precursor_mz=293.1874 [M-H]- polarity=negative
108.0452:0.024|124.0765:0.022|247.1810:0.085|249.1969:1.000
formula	C16H26N2O3
fragments	249.1969 C15H25N2O-, 247.1810 C15H23N2O-
smiles	NCC1CCC(CNC(=O)C2(C(=O)O)CC=CCC2)CC1
instrument	Bruker timsTOF Pro 2
collision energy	20 eV
ccs	193.5
